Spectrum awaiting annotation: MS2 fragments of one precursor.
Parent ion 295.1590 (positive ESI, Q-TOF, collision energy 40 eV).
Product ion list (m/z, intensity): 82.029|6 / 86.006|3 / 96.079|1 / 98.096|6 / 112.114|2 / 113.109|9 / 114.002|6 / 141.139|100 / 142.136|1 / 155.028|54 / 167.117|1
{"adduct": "[M+H]+", "formula": "C14H22N4OS", "groups": "amide; tertiary amine; aniline nitrogen; pyrrolidine", "smiles": "CNc1snc(C)c1C(=O)N1CCC2CCC(C1)N2C", "name": "N,3-dimethyl-4-{9-methyl-3,9-diazabicyclo[4.2.1]nonane-3-carbonyl}-1,2-thiazol-5-amine"}
